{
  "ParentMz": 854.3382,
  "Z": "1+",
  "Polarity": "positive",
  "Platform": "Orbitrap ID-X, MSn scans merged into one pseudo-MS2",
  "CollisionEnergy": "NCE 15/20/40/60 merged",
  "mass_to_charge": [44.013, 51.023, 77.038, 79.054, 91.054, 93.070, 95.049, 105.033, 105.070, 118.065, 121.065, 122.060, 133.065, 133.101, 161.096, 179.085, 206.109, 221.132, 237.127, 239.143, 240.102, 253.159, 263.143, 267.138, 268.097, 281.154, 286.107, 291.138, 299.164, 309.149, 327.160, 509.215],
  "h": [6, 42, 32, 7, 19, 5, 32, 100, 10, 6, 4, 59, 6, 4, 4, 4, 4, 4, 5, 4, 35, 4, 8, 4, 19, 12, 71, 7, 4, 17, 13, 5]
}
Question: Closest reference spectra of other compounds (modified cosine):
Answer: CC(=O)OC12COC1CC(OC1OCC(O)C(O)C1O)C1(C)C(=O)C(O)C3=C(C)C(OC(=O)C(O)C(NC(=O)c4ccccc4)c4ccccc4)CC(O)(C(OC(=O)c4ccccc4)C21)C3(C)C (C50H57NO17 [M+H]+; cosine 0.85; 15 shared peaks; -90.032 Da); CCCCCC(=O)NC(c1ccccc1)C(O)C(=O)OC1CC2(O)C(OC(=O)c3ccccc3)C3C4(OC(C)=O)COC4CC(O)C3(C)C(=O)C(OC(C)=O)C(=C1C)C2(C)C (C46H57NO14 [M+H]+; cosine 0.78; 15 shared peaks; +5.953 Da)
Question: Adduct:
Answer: [M+H]+
Question: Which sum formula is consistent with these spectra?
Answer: C47H51NO14
Question: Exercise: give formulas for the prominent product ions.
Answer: 286.107 C16H16NO4+, 240.102 C15H14NO2+, 122.060 C7H8NO+, 105.033 C7H5O+, 95.049 C6H7O+
Question: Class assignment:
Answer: Diterpenoids
Question: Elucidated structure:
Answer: O(C(C)=O)C12COC1CC(O)C1(C)C(=O)C(OC(C)=O)C3=C(C)C(OC(=O)C(O)C(NC(=O)c4ccccc4)c4ccccc4)CC(O)(C(OC(=O)c4ccccc4)C21)C3(C)C
Question: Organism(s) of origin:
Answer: Taxus cuspidata, Taxus baccata, Taxus brevifolia and 7 more
